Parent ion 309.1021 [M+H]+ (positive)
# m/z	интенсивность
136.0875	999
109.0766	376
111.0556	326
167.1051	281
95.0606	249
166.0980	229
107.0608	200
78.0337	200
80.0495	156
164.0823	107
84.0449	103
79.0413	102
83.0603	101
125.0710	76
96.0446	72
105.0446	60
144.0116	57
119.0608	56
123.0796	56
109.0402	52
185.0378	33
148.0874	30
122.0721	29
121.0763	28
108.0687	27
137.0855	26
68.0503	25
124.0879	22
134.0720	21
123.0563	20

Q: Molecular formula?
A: C13H16N4O3S
Q: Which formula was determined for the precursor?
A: C13H17N4O3S+
Q: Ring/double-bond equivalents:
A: 8
Q: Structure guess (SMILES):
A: Cn1cc(C2CN(S(=O)(=O)c3cccnc3)CCO2)cn1
Q: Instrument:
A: Bruker timsTOF Pro 2
Q: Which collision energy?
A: 40 eV
Q: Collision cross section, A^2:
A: 169.8
